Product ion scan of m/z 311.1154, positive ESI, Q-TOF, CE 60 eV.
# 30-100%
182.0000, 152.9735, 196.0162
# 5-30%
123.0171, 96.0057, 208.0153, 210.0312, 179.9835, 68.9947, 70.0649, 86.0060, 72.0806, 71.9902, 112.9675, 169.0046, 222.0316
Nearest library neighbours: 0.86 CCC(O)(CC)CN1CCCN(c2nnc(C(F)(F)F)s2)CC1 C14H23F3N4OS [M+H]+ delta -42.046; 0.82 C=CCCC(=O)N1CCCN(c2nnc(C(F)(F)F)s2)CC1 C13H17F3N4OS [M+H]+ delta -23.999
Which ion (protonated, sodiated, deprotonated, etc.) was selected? [M+H]+
Identify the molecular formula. C11H17F3N4OS
Precursor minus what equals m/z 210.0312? C5H11NO
Resolved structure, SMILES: OCCCN1CCCN(c2nnc(C(F)(F)F)s2)CC1
